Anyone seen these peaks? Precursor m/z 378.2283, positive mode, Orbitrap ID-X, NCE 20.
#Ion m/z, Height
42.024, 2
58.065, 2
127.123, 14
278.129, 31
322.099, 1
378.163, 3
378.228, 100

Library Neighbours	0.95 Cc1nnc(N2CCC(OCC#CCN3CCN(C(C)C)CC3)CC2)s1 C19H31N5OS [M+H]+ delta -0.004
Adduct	[M+H]+
Formula	C22H27N5O
Fragments	278.129 C17H16N3O+, 127.123 C7H15N2+
Smiles	COc1ccc(-c2nc(NCCN3CCN(C)CC3)c3ccccc3n2)cc1
